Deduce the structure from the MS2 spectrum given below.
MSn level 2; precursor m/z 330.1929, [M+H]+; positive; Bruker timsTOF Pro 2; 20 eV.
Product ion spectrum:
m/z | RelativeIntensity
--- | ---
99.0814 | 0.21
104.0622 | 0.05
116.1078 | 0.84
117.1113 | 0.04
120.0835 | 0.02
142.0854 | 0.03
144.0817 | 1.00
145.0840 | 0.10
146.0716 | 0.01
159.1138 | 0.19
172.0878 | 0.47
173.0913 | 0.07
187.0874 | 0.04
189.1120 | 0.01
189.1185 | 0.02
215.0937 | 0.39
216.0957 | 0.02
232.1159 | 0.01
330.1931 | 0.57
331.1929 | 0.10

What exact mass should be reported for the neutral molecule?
329.1852
Which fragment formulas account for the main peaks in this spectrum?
215.0937 C11H11N4O+, 172.0878 C10H10N3+, 159.1138 C7H15N2O2+, 116.1078 C6H14NO+, 99.0814 C6H11O+
If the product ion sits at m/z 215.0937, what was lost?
C6H13NO
What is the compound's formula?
C17H23N5O2
DBE:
9
Elucidated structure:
CC(NC(=O)NC(C)C1CCOC1)c1ccc(-n2ccnn2)cc1
